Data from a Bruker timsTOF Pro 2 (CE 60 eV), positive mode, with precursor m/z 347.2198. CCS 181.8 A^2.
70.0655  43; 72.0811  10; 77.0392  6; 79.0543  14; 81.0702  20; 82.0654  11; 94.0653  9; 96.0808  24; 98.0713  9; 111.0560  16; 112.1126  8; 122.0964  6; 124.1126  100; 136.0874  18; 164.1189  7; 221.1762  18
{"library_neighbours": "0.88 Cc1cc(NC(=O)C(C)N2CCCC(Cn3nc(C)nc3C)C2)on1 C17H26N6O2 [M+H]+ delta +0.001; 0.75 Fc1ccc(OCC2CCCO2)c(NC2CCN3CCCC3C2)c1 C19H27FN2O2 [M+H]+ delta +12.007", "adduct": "[M+H]+", "formula": "C17H26N6O2", "precursor_ion": "C17H27N6O2+", "fragments": "221.1762 C12H21N4+, 136.0874 C7H10N3+, 124.1126 C8H14N+, 111.0560 C5H7N2O+, 96.0808 C6H10N+, 81.0702 C6H9+, 79.0543 C6H7+, 70.0655 C4H8N+", "smiles": "Cc1nc(C)n(CC2CCCN(C(C)C(=O)Nc3cc(C)on3)C2)n1", "name": "2-{3-[(3,5-dimethyl-1H-1,2,4-triazol-1-yl)methyl]piperidin-1-yl}-N-(5-methyl-1,2-oxazol-3-yl)propanamide"}
